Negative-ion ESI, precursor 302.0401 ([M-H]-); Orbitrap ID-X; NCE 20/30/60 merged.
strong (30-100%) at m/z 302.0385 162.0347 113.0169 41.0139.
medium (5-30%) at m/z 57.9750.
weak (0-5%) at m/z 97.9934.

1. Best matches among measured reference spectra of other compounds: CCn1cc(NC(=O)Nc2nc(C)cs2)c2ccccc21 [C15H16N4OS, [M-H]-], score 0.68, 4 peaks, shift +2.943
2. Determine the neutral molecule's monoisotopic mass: 303.0478
3. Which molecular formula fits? C14H10FN3O2S
4. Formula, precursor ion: C14H9FN3O2S-
5. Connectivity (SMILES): Cc1cnc(NC(=O)c2c[nH]c3c(F)cccc3c2=O)s1
